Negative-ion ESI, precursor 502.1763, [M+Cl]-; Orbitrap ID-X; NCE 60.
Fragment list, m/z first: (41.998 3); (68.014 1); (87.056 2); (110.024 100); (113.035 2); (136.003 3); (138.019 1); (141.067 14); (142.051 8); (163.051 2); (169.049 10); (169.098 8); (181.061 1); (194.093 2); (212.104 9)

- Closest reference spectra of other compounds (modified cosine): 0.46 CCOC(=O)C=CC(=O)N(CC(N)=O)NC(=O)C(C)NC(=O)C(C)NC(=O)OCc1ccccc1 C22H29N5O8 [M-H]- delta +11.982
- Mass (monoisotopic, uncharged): 467.2068
- What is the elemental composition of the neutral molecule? C22H30FN3O7
- Which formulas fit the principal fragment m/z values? 212.104 C9H14N3O3-, 141.067 C6H9N2O2-, 110.024 C5H4NO2-
- Compound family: Peptidomimetics / Hybrid peptides
- Which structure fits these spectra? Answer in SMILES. COC(=O)CC(NC(=O)C(C)NC(=O)C(NC(=O)OCc1ccccc1)C(C)C)C(=O)CF
